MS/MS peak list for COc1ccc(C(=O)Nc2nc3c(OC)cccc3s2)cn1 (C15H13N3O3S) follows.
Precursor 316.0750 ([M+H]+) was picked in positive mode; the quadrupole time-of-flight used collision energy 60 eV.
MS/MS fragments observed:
	65.0261,0.03 = C4H3N+
	66.0108,0.07
	68.0498,0.09 = C4H6N+
	78.0342,0.10 = C5H4N+
	79.0184,0.09 = C5H3O+
	80.0499,0.27 = C5H6N+
	81.0336,0.14
	93.0213,0.71 = C5H3NO+
	95.0131,1.00
	106.0289,0.03 = C6H4NO+
	108.0450,0.84 = C6H6NO+
	109.0284,0.02
	122.0238,0.06 = C6H4NO2+
	136.0095,0.02 = C6H4N2S+
	136.0399,0.88 = C7H6NO2+
	191.9996,0.23 = C8H4N2O2S+
	207.0223,0.04 = C9H7N2O2S+
